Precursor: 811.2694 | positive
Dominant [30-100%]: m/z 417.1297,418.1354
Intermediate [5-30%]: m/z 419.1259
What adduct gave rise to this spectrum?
[2M+Na]+
Which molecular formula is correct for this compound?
C18H23ClN4O4
Which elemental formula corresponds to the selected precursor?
C36H46Cl2N8NaO8+
Which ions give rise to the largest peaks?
417.1297 C18H23ClN4NaO4+
Instrument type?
Bruker timsTOF Pro 2
CE:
stepped 20/40/60 eV
CCS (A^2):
262.4
